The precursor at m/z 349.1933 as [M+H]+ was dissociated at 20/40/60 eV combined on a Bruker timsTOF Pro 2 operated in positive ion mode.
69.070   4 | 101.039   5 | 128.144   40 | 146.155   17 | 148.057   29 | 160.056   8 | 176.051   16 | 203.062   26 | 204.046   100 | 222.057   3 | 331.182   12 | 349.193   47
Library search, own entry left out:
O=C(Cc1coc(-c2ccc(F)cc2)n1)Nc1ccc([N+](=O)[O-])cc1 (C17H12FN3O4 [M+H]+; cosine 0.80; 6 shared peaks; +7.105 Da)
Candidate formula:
C19H25FN2O3
Molecular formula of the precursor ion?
C19H26FN2O3+
Propose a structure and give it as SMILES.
Cc1cc(F)cc2c(=O)c(C(=O)NCC(CCO)CC(C)C)c[nH]c12
